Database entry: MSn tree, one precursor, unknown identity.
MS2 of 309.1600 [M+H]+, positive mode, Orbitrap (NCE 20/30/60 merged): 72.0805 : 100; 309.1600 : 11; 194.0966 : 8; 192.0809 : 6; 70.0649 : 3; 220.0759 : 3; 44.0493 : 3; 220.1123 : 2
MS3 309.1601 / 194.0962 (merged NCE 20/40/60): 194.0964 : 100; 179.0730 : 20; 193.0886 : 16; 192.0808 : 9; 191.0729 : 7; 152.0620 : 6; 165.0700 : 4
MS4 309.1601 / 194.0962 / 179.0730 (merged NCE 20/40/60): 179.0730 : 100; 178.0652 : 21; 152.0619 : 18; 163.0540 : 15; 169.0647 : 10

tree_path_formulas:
C19H21N2O2+, minus C5H9NO2 gives C14H12N+, minus CH3 gives C13H9N+
{"formula": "C19H20N2O2", "smiles": "CN(C)CCOC(=O)C1c2ccccc2C=Cc2ncccc21"}
